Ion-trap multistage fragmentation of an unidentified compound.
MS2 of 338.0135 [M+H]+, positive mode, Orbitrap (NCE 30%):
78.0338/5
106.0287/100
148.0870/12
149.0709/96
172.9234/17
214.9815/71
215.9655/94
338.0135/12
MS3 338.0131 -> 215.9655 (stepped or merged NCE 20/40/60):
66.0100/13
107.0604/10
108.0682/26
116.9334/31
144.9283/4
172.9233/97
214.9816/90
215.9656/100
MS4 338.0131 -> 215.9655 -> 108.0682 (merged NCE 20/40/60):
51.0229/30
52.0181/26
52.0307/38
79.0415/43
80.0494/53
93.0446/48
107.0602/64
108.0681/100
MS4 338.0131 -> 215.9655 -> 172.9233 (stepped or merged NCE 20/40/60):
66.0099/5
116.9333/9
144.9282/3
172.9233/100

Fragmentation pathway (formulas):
C13H13BrN3O3+ -(C6H6N2O)-> C7H7BrNO2+ -(C2H5N)-> C5H2BrO2+
Q: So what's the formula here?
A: C13H12BrN3O3
Q: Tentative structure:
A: O=C(NCCNC(=O)c1ccc(Br)o1)c1cccnc1
